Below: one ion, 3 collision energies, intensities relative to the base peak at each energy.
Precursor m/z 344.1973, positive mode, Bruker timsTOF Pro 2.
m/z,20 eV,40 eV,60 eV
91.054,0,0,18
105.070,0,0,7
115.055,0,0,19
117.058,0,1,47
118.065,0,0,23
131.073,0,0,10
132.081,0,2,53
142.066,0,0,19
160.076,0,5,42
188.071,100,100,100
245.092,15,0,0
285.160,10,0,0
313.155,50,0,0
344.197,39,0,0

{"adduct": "[M+H]+", "fragments": "313.155 C18H21N2O3+, 245.092 C13H13N2O3+, 188.071 C11H10NO2+, 160.076 C10H10NO+, 142.066 C10H8N+, 132.081 C9H10N+, 118.065 C8H8N+, 117.058 C8H7N+", "formula": "C19H25N3O3", "smiles": "CC(=C)CCN(CC(=O)NC)C(=O)c1ccc2c(c1)CCC(=O)N2C"}
